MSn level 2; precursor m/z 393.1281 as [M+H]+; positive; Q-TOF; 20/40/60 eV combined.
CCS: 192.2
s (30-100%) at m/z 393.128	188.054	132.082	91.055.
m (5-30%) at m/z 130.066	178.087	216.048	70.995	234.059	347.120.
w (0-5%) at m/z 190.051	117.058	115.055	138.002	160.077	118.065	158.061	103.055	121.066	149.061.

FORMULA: C22H20N2O3S
SMILES: O=C(O)C1CN(C(=O)Cc2csc(Cc3ccccc3)n2)Cc2ccccc21
